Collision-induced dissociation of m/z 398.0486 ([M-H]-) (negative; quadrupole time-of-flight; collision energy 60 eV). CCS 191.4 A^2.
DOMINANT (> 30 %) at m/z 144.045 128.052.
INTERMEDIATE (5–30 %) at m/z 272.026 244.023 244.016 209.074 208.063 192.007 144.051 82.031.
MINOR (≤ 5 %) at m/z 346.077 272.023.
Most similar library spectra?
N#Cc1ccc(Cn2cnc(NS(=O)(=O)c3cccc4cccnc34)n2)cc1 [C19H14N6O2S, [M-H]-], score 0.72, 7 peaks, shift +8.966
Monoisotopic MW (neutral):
399.0557
Candidate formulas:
C18H14ClN5O2S (+0.5 ppm), C8H18Cl2F2N7O3P (+1.2 ppm), C15H12ClF2N5O4 (+3.2 ppm), C10H12F3N7O5S (-3.5 ppm), C20H12ClF2N3O2 (-6.9 ppm); 206 CHNOPSFCl formulas within 10 ppm
Which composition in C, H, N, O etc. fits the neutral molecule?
C18H14ClN5O2S
Functional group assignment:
sulfonamide, benzene ring, pyridine, aryl chloride
What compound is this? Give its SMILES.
O=S(=O)(Nc1ncn(Cc2ccc(Cl)cc2)n1)c1cccc2cccnc12
